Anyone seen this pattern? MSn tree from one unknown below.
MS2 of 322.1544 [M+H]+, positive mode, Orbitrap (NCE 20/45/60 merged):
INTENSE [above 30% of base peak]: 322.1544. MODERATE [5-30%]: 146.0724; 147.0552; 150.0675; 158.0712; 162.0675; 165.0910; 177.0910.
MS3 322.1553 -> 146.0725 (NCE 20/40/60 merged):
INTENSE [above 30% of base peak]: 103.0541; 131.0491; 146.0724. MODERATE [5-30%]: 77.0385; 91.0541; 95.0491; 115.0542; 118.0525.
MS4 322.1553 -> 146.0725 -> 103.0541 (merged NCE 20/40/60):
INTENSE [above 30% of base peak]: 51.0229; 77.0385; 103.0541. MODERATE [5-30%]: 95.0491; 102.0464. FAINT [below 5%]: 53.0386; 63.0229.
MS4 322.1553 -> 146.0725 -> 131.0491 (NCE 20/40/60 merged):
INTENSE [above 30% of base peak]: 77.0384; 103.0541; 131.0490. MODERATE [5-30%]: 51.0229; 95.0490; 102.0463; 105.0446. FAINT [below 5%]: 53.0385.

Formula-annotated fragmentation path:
C19H20N3O2+ -(C9H10N3O)-> C10H10O+ -(C2H3O)-> C8H7+
C19H20N3O2+ -(C9H10N3O)-> C10H10O+ -(CH3)-> C9H7O+
Formula: C19H19N3O2
Smiles: COc1cc2c(cc1OC)CN(c1cnc3ccccc3n1)CC2
